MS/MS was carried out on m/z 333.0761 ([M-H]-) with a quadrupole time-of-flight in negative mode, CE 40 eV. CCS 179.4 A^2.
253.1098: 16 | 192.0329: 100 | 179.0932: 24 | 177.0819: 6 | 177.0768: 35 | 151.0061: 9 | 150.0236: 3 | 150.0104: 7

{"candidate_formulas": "C15H15ClN4O3 (+0.3 ppm), C14H19ClO7 (+4.3 ppm), C8H17F2N4O6P (-6.0 ppm), C8H17F3N6OS2 (-7.1 ppm); 99 CHNOPSFCl formulas within 10 ppm", "formula": "C15H15ClN4O3", "fragments": "253.1098 C14H13N4O-; 192.0329 C9H7ClN3-; 179.0932 C8H11N4O-; 177.0768 C8H9N4O-", "smiles": "n1c(C(=O)N2CCCC2C(=O)O)nn(-c2ccc(Cl)cc2)c1C"}
